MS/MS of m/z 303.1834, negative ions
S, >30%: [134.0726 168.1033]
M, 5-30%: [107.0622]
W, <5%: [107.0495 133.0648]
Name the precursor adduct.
[M-H]-
Neutral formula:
C16H24N4O2
Formula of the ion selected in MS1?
C16H23N4O2-
What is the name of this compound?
3-(2-cyclopropylpyrimidin-5-yl)-1-[(1-hydroxycycloheptyl)methyl]urea
Best-matching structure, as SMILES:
O=C(NCC1(O)CCCCCC1)Nc1cnc(C2CC2)nc1
Which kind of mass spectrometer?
Bruker timsTOF Pro 2
Collision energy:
stepped 20/40/60 eV
CCS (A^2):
182.4
